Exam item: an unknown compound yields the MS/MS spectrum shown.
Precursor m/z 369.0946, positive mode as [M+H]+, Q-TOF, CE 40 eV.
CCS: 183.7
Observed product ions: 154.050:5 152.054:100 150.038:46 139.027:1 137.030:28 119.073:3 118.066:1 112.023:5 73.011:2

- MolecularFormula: C16H20N2O4S2
- Enter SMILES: COc1cc(OC)cc(S(=O)(=O)NC(c2ncc(C)s2)C2CC2)c1
